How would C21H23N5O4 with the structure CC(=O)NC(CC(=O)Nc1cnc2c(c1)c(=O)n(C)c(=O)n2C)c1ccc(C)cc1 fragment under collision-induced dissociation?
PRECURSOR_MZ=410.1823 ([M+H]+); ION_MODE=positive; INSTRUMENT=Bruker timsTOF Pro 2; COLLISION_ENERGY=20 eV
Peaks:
351.1457;25 | 309.1353;90 | 233.0680;7 | 204.1027;59 | 162.0921;100 | 145.0656;42 | 120.0825;18 | 119.0862;34
CCS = 205.8
